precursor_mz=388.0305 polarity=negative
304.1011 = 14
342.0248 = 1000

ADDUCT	[M+HCOO]-
NEUTRAL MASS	343.0320
FORMULA	C16H14BrN3O
FRAGMENTS	342.0248 C16H13BrN3O-
SMILES	O=C(Cc1c[nH]c2ncccc12)NCc1cccc(Br)c1
NAME	N-[(3-BROMOPHENYL)METHYL]-2-{1H-PYRROLO[2,3-B]PYRIDIN-3-YL}ACETAMIDE
INSTRUMENT	Orbitrap ID-X
COLLISION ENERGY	NCE 15%
